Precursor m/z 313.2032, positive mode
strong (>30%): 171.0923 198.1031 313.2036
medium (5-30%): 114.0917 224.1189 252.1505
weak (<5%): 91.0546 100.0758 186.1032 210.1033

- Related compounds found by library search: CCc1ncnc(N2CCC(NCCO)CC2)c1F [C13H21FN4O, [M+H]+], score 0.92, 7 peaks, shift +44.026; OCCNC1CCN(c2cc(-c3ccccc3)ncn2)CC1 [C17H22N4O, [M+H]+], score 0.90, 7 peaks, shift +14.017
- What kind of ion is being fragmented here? [M+H]+
- Which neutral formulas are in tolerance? C15H25FN4O2 (-0.7 ppm), C18H24N4O (+2.9 ppm), C10H28N6O3S (+5.0 ppm), C15H28N4OS (-7.9 ppm); 19 CHNOPSFCl formulas within 10 ppm
- Top-ranked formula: C18H24N4O
- Assign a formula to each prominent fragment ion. 252.1505 C16H18N3+; 198.1031 C12H12N3+; 171.0923 C11H11N2+
- Groups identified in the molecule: alcohol, secondary amine, benzene ring, piperidine, pyrimidine
- Report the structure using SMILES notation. C(CO)NC1CCN(c2ccnc(Cc3ccccc3)n2)CC1
- Which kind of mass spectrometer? Bruker timsTOF Pro 2
- Collision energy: 40 eV
- Collision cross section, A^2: 184.2
